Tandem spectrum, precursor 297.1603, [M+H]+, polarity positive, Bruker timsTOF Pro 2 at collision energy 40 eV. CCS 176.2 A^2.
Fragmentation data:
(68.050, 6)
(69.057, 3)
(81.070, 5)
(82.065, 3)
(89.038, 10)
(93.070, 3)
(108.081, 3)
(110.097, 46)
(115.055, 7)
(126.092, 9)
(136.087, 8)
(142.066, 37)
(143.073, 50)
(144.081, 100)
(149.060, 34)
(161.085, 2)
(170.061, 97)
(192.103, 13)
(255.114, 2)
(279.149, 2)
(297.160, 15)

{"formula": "C18H20N2O2", "rdbe": "10", "groups": "amide, alcohol, benzene ring, pyridine, pyrrolidine", "smiles": "O=C(Cc1cnc2ccccc2c1)N1CCC(O)(C2CC2)C1"}
